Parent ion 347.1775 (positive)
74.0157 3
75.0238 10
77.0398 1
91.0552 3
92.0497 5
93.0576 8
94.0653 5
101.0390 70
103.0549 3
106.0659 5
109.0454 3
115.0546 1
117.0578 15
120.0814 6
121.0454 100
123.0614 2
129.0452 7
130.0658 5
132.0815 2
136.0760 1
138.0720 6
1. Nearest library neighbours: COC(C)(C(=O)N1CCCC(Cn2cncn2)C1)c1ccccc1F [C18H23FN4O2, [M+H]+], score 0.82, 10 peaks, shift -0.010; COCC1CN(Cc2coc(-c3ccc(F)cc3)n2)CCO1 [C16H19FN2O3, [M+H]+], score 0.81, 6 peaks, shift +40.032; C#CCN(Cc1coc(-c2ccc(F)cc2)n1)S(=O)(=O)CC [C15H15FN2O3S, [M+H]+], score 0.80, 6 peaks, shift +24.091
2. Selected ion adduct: [M+H]+
3. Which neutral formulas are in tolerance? C10H26N4O9 (+0.7 ppm), C19H23FN2O3 (+2.8 ppm), C14H29F2O5P (-5.3 ppm); 56 CHNOPSFCl formulas within 10 ppm
4. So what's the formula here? C19H23FN2O3
5. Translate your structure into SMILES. c1ccc(F)c(C(C)(OC)C(=O)NCC(CO)Cc2cccnc2)c1
6. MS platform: Bruker timsTOF Pro 2
7. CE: 60 eV
8. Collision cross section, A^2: 179.5
